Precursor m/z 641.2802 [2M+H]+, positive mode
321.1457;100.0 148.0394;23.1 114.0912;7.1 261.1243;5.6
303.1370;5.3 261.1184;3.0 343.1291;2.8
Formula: C16H20N2O5
Groups: carboxylic acid; amide; benzene ring
Smiles: NC(=O)c1cccc(C(=O)N(CCC(=O)O)CC2CCCO2)c1
Instrument: Bruker timsTOF Pro 2
Collision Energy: 20/40/60 eV combined
Ccs: 236.9
